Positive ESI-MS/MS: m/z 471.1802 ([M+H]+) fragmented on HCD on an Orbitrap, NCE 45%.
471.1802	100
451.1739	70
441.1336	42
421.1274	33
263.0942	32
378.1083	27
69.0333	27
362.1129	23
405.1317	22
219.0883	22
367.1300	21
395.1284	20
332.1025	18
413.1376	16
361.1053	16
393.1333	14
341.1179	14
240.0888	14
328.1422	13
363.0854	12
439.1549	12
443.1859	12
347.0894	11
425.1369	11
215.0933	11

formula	C22H23FN6O5
rdbe	14
smiles	COc1cc(Nc2ncc(F)c(Nc3ccc4c(n3)NC(=O)C(C)(C)O4)n2)cc(OC)c1OC
